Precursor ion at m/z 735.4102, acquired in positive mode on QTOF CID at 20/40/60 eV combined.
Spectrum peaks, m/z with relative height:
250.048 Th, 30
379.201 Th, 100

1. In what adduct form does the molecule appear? [2M+Na]+
2. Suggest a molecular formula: C21H28N2O3
3. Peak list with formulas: 250.048 C13H9NNaO3+
4. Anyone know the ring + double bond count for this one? 9
5. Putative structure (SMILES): CCC(CC)CN(CC)C(=O)c1cc(-c2ccc(O)cc2)c(C)[nH]c1=O
